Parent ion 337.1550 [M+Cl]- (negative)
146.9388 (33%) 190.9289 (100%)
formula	C15H22N6O
instrument	Orbitrap ID-X
collision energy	15% (normalized)
